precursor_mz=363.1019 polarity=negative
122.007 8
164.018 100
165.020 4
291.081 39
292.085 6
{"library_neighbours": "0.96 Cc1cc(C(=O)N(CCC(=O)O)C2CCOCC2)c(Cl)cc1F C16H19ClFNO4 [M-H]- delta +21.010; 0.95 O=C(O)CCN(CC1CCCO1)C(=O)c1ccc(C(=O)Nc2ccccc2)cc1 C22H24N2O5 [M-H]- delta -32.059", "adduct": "[M-H]-", "candidate_formulas": "C17H20N2O5S (-0.3 ppm), C18H21FN2OS2 (+3.4 ppm), C10H18ClFN10S (-4.8 ppm), C11H22F2N2O7S (-6.6 ppm), C13H11F3N10 (-7.8 ppm); 124 CHNOPSFCl formulas within 10 ppm", "formula": "C17H20N2O5S", "precursor_ion": "C17H19N2O5S-", "rdbe": "9", "smiles": "O=C(O)CCN(C(=O)c1ccc2c(c1)NC(=O)CS2)C1CCOCC1", "instrument": "Bruker timsTOF Pro 2", "collision_energy": "40 eV", "ccs": "270.8"}
